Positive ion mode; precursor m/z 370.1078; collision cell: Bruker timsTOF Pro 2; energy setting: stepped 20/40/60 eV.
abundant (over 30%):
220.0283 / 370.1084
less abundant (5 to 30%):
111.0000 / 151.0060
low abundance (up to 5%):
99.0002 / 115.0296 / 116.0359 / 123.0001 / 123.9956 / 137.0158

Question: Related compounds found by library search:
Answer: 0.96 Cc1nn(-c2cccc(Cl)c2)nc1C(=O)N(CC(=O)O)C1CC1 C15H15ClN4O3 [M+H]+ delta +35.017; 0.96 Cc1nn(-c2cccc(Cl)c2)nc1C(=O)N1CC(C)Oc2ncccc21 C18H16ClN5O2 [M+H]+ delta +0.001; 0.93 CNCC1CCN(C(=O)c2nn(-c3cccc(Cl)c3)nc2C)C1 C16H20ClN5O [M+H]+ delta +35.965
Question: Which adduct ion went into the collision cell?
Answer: [M+H]+
Question: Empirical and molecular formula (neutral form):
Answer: C18H16ClN5O2
Question: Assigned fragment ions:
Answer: 220.0283 C10H7ClN3O+, 115.0296 C7H3N2+, 111.0000 C6H4Cl+
Question: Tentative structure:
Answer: Cc1cnc2c(c1)N(C(=O)c1nn(-c3cccc(Cl)c3)nc1C)CCO2
Question: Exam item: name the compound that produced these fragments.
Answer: 2-(3-chlorophenyl)-4-methyl-5-{7-methyl-1H,2H,3H-pyrido[2,3-b][1,4]oxazine-1-carbonyl}-2H-1,2,3-triazole
